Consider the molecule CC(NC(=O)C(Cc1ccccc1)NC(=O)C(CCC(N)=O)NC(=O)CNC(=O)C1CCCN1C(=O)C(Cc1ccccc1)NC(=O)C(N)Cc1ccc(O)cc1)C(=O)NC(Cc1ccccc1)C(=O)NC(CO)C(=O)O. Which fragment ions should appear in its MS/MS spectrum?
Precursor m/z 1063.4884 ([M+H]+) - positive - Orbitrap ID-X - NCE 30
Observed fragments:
Moderate (5–30 %) at m/z 430.2085, 402.2132, 311.1391 [C18H19N2O3+], 255.1450, 219.1129, 155.0814, 136.0757 [C8H10NO+], 120.0807 [C8H10N+], 101.0708, 70.0650 [C4H8N+].
Intense (> 30 %) at m/z 283.1406, 172.1081.
